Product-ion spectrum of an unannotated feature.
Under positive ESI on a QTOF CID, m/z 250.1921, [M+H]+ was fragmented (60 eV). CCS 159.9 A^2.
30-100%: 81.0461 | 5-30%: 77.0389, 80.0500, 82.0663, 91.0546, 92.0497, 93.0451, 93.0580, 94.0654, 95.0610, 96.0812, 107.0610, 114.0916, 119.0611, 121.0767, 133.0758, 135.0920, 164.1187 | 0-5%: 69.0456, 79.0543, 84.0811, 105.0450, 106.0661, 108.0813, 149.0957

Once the [M+H]+ adduct is accounted for, M = 250.1921 - 1.0073 = 249.1848 Da.
Within 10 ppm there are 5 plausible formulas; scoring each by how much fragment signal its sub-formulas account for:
C11H24FN3O2 -1.7 ppm, 34%
C14H23N3O +2.9 ppm, 100%
C12H28NO2P -3.8 ppm, 34%
The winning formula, C14H23N3O, shows a +2.9 ppm deviation and RDBE 5.
Peak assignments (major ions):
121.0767 C7H9N2+, loss of C7H15NO
119.0611 C7H7N2+, loss of C7H17NO
107.0610 C6H7N2+, loss of C8H17NO
96.0812 C6H10N+, loss of C8H14N2O
95.0610 C5H7N2+, loss of C9H17NO
94.0654 C6H8N+, loss of C8H16N2O
93.0580 C6H7N+, loss of C8H17N2O
81.0461 C4H5N2+, loss of C10H19NO
80.0500 C5H6N+, loss of C9H18N2O
Fragments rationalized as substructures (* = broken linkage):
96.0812 *CN1CCCC(*)C1
94.0654 *CN1CCCC(*)C1
81.0461 *C(*)c1ccn[nH]1
80.0500 *C1CCCN(*)C1
Confirmed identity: 1-[2-(cyclopropylmethoxy)ethyl]-3-(1H-pyrazol-5-yl)piperidine, C14H23N3O, c1cc(C2CCCN(CCOCC3CC3)C2)[nH]n1
